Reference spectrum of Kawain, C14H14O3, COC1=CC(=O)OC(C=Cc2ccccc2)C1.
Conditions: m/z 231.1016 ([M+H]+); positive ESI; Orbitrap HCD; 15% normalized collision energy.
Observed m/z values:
strong (>30%): 115.054 [C9H7+] 185.096 [C13H13O+]
medium (5-30%): 153.070 [C12H9+] 155.085 [C12H11+] 181.065 [C13H9O+] 199.075 [C13H11O2+] 213.091 [C14H13O2+] 231.102 [C14H15O3+]
